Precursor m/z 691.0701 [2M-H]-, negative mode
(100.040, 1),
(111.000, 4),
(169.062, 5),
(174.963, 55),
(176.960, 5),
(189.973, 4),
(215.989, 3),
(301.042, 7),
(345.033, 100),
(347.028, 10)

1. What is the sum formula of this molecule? C13H15ClN2O5S
2. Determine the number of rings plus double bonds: 7
3. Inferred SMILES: CC(NS(=O)(=O)c1ccc(Cl)cc1)C(=O)NC1(C(=O)O)CC1
4. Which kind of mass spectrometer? Bruker timsTOF Pro 2
5. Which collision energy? 20/40/60 eV combined
6. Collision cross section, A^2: 235.9
